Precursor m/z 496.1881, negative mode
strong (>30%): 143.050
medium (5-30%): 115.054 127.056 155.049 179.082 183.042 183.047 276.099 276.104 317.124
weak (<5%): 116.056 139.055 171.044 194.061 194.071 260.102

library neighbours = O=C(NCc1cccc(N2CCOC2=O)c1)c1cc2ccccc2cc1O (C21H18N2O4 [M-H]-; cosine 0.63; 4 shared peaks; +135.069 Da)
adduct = [M-H]-
formula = C29H27N3O5
smiles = O=C(NCc1ccccc1)c1cc2ccccc2cc1OCC(=O)N1CCN(C(=O)c2ccco2)CC1
name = N-benzyl-3-{2-[4-(furan-2-carbonyl)piperazin-1-yl]-2-oxoethoxy}naphthalene-2-carboxamide
instrument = Bruker timsTOF Pro 2
collision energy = 60 eV
ccs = 222.2
